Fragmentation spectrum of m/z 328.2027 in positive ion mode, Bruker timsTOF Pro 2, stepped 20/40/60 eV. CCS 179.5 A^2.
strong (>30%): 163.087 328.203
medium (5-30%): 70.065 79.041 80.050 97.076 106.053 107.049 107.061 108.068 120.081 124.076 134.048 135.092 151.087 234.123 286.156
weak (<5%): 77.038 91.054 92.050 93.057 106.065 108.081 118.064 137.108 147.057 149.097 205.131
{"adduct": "[M+H-CH3OH]+", "formula": "C20H29N3O3", "smiles": "COc1cncc(C(=O)N2CC(NC(=O)C3CC(C)C3)C(C)(C)C2)c1C"}
